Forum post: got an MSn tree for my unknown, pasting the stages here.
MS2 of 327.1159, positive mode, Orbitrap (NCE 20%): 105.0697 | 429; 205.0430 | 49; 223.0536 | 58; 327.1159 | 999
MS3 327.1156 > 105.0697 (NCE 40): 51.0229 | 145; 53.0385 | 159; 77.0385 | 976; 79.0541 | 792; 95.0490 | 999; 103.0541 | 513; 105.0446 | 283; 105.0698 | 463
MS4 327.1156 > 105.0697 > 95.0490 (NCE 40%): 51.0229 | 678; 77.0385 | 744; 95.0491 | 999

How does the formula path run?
C18H19N2O2S+ -(C10H10N2O2S)-> C8H9+
Question: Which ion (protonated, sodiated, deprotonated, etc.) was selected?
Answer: [M+H]+
Question: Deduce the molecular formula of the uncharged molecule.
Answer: C18H18N2O2S
Question: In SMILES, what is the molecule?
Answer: O=C(O)CCn1c(SCCc2ccccc2)nc2ccccc21
Question: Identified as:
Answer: 3-(2-[(2-Phenylethyl)thio]-1H-benzimidazol-1-yl)propanoic acid
